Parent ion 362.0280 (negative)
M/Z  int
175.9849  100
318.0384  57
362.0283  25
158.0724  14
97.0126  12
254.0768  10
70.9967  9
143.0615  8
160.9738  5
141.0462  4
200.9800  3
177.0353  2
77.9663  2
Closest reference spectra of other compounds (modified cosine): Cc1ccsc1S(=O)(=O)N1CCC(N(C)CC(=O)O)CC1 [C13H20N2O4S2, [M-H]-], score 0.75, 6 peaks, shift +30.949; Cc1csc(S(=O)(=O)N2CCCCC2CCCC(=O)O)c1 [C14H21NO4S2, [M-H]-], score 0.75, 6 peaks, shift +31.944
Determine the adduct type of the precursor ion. [M-H]-
Formulas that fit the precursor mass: C14H13Cl2F2N3O2 (0.0 ppm), C15H13N3O4S2 (+1.5 ppm), C12H12ClF2N5O2S (-4.3 ppm), C14H8F2N5O3P (+5.5 ppm); 140 CHNOPSFCl formulas within 10 ppm
Formula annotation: C15H13N3O4S2
Which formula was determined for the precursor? C15H12N3O4S2-
Identify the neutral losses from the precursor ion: CO2 (carbon dioxide) to 318.0384
Tentative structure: Cc1cc(S(=O)(=O)Nc2ccn(-c3ccccc3)n2)sc1C(=O)O
Compound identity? 3-methyl-5-[(1-phenyl-1H-pyrazol-3-yl)sulfamoyl]thiophene-2-carboxylic acid
Which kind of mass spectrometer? Bruker timsTOF Pro 2
CE: 20/40/60 eV combined
Collision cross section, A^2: 182.6
